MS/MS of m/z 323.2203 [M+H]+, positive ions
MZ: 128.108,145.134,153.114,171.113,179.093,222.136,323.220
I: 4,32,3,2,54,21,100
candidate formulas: C15H26N6O2 (+4.0 ppm), C10H24F2N10 (-7.2 ppm), C14H30N2O6 (+8.2 ppm); 16 CHNOPSFCl formulas within 10 ppm
formula: C15H26N6O2
fragments: 222.136 C10H16N5O+, 179.093 C8H11N4O+, 145.134 C7H17N2O+, 128.108 C7H14NO+
smiles: C(=O)(NCCN1CCOC(C)C1)Nc1cc2n(n1)CCN(C)C2
instrument: Bruker timsTOF Pro 2
collision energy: 20 eV
ccs: 182.0
